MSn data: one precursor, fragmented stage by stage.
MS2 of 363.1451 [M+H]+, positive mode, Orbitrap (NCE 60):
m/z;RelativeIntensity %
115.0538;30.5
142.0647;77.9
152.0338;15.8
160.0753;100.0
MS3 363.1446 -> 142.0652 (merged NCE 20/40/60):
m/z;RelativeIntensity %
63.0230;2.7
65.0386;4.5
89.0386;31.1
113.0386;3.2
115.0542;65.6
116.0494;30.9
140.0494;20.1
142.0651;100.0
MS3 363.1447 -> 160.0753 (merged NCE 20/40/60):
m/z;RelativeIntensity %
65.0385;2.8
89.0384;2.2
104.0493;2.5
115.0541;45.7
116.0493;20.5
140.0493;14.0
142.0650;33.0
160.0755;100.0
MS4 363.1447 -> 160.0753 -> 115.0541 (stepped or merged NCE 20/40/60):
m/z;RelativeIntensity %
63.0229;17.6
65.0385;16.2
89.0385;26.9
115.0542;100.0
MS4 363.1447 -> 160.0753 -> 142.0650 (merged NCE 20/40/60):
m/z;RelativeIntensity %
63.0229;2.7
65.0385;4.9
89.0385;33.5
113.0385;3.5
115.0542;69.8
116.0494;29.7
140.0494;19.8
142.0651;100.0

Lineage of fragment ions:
C20H19N4O3+ -(C10H11N3O3)-> C10H8N+
Formula	C20H18N4O3
Smiles	Cc1cc2ccccc2nc1C(=O)N1CC2CC1C2c1ocnc1C(N)=O
